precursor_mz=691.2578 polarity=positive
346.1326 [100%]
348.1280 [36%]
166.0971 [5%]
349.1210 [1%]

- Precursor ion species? [2M+H]+
- What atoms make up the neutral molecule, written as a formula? C18H20ClN3O2
- Label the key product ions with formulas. 346.1326 C18H21ClN3O2+, 166.0971 C8H12N3O+
- Rings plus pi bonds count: 10
- Structure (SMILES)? c1ccc(CCCC(=O)N2CCc3nn(C)c(=O)cc3C2)c(Cl)c1
- Assigned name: 6-[4-(2-chlorophenyl)butanoyl]-2-methyl-2H,3H,5H,6H,7H,8H-pyrido[4,3-c]pyridazin-3-one
- Instrument: Bruker timsTOF Pro 2
- Collision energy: stepped 20/40/60 eV
- CCS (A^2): 251.6
